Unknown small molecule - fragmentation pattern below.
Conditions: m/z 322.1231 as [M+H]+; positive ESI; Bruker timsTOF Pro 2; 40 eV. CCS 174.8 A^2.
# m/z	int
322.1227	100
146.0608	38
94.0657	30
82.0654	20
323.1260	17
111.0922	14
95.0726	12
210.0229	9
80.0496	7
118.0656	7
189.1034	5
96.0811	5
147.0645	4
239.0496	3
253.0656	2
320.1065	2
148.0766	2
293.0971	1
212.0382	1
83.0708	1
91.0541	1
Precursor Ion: C15H20N3O3S+
Formula: C15H19N3O3S
Rdbe: 8
Smiles: C1NCC2CN(S(=O)(=O)c3ccc4c(c3)C(=O)NCC4)CC12
Name: 7-[(3aR,6aS)-octahydropyrrolo[3,4-c]pyrrole-2-sulfonyl]-1,2,3,4-tetrahydroisoquinolin-1-one
